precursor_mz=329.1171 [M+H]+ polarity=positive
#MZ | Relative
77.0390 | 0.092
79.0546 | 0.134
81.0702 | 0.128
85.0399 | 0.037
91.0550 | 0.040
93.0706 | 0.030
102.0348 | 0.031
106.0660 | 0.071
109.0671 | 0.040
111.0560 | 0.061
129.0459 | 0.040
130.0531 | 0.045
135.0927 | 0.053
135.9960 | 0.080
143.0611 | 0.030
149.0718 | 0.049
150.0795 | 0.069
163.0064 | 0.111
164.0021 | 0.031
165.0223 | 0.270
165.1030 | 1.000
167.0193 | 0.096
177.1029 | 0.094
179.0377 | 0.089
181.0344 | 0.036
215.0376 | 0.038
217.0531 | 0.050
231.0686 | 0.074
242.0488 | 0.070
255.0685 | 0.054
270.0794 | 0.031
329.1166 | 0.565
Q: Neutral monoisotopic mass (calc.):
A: 328.1091
Q: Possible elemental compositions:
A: C20H18F2S (+0.3 ppm), C17H17ClN4O (+2.2 ppm), C17H19F3OS (-3.2 ppm); 67 CHNOPSFCl formulas within 10 ppm
Q: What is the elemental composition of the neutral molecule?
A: C17H17ClN4O
Q: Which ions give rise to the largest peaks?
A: 165.1030 C9H13N2O+, 165.0223 C8H6ClN2+, 79.0546 C6H7+
Q: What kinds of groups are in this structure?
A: aniline nitrogen, nitrile, benzene ring, piperidine, aryl chloride
Q: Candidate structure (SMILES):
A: Cc1nnc(C2CC23CCN(c2ccc(C#N)c(Cl)c2)CC3)o1
Q: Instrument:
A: Bruker timsTOF Pro 2
Q: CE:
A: stepped 20/40/60 eV
Q: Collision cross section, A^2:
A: 177.9
